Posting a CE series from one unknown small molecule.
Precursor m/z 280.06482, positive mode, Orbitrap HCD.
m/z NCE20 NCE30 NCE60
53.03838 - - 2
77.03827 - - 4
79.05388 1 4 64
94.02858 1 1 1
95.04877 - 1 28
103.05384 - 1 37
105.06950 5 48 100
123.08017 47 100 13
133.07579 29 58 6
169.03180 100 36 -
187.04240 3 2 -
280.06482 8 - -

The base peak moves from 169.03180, C8H9O2S+, at the lowest energy to 105.06950, C8H9+, at the highest.
adduct	[M+H]+
fragments	169.03180 C8H9O2S+; 105.06950 C8H9+; 103.05384 C8H7+
formula	C13H13NO4S
smiles	Cc1ccc(S(=O)(=O)NC(=O)c2ccco2)cc1C
